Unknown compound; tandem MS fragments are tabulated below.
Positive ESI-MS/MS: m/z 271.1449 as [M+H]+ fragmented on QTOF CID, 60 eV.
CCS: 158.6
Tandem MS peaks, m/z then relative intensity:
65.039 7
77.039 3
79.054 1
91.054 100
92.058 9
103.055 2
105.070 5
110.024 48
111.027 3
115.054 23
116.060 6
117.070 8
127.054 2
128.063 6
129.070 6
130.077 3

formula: C16H18N2O2
smiles: c1cccc(CC2CCCN2C(=O)c2cc(C)on2)c1
